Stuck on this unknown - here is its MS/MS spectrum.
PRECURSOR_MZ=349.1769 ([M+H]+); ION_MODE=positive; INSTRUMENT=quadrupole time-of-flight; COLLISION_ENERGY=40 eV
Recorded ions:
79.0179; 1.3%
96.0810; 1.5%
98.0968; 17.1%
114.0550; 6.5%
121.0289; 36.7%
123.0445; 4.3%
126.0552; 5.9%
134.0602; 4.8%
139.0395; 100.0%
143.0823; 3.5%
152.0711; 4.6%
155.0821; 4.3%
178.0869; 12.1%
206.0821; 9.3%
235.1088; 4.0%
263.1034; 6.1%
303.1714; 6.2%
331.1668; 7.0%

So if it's [M+H]+, the molecule itself is 349.1769 - 1.0073 = 348.1696 Da.
Considering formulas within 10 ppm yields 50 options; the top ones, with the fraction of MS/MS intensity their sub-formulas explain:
C11H24N8O3S +1.2 ppm, 93%
C18H24N2O5 +3.2 ppm, 100%
C16H26F2N2O2S +3.8 ppm, 100%
C12H25N6O4P +6.1 ppm, 89%
C13H22F2N6O3 -7.2 ppm, 89%
Parsimony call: C18H24N2O5 (+3.2 ppm, RDBE 8) beats C16H26F2N2O2S, which covers the fragments equally but needs more heteroatom kinds.
MS2 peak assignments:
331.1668 C18H23N2O4+, loss of water (H2O)
303.1714 C17H23N2O3+, loss of formic acid (or H2O + CO) (CH2O2)
263.1034 C13H15N2O4+, loss of C5H10O
206.0821 C11H12NO3+, loss of C7H13NO2
178.0869 C10H12NO2+, loss of C8H13NO3
139.0395 C7H7O3+, loss of C11H18N2O2
121.0289 C7H5O2+, loss of C11H20N2O3
114.0550 C5H8NO2+, loss of C13H17NO3
98.0968 C6H12N+, loss of C12H13NO5
Cleaved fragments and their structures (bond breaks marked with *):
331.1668 *C(=O)c1cc(CN(C)C(=O)C2CC(=O)N(C3CCCC3)C2)oc1C
303.1714 *c1cc(CN(C)C(=O)C2CC(=O)N(C3CCCC3)C2)oc1C
263.1034 *C(=O)c1cc(CN(C)C(=O)C2CC(=O)N(*)C2)oc1C
178.0869 *C(=O)C1CC(=O)N(C2CCCC2)C1
Structure: Cc1oc(CN(C)C(=O)C2CC(=O)N(C3CCCC3)C2)cc1C(=O)O (C18H24N2O5).
